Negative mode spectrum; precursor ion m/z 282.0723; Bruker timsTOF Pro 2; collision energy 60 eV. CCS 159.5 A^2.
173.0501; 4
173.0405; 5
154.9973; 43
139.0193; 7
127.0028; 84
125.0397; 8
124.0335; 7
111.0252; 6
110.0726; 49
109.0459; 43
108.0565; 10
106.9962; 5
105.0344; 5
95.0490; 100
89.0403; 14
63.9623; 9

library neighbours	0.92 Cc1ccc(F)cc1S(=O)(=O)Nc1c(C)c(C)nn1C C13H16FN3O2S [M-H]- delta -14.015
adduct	[M-H]-
formula	C12H14FN3O2S
fragments	154.9973 C7H4FOS-, 127.0028 C6H4FS-, 110.0726 C5H8N3-, 109.0459 C7H6F-, 108.0565 C5H6N3-
smiles	Cc1cc(NS(=O)(=O)c2cc(F)ccc2C)n(C)n1
